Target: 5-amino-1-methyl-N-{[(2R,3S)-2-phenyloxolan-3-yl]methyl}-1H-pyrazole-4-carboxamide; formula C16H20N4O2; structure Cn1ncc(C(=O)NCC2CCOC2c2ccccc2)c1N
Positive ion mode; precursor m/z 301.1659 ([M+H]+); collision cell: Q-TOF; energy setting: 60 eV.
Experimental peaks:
128.0629   8 <C10H8+>, 124.0511   100 <C5H6N3O+>, 107.0246   5 <C5H3N2O+>, 98.0719   4 <C4H8N3+>, 97.0403   6, 91.0553   8 <C7H7+>, 82.0297   2 <C4H4NO+>, 81.0453   4 <C4H5N2+>
Collision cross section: 173.1
